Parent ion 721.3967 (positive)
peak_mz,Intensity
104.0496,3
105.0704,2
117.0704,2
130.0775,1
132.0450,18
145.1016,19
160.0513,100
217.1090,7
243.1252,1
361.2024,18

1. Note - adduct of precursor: [2M+H]+
2. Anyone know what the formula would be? C22H24N4O
3. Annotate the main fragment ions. 361.2024 C22H25N4O+, 217.1090 C11H13N4O+, 160.0513 C8H6N3O+, 145.1016 C11H13+, 104.0496 C7H6N+
4. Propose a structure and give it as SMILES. c1ccc(C)c(C2CC(N(C(=O)c3ccc4c(c3)nnn4C)C3CC3)C2)c1
5. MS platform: Bruker timsTOF Pro 2
6. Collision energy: 60 eV
7. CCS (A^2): 271.3
